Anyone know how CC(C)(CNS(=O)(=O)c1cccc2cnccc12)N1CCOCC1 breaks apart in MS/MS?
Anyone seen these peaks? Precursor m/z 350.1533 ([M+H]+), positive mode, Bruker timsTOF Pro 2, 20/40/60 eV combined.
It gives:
88.076 126 = C4H10NO+
101.039 78
116.050 21
128.050 815 = C9H6N+
130.063 21
142.124 22 = C8H16NO+
144.045 56
146.061 55
156.056 85
176.017 24 = C9H6NOS+
192.012 175 = C9H6NO2S+
194.028 47 = C9H8NO2S+
263.086 591 = C13H15N2O2S+
350.154 1000 = C17H24N3O3S+
